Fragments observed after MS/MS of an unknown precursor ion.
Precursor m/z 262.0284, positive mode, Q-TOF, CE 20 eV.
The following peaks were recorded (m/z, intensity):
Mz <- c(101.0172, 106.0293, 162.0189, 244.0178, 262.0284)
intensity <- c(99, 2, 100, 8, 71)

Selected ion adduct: [M+H]+. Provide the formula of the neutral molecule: C11H7N3O3S. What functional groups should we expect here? amide; benzene ring; thiazole. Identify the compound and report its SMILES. O=C(Nc1nccs1)c1cccc2[nH]c(=O)oc12.
